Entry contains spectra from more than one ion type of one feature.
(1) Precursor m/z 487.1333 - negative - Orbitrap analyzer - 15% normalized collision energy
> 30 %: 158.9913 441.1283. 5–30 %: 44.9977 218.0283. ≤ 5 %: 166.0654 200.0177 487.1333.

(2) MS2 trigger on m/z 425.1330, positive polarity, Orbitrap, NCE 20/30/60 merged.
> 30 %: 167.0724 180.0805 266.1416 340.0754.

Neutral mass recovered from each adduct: 442.1351 from 487.1333 as [M+HCOO]-, 442.1363 from 425.1330 as [M+H-H2O]+.
{"formula": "C23H23FN2O4S", "fragments": "from the [M+HCOO]- precursor, 441.1283 C23H22FN2O4S-, 218.0283 C11H8NO2S-", "smiles": "O=S(=O)(c1ccc(F)cc1)N(CCO)CC(O)Cn1c2ccccc2c2ccccc21"}
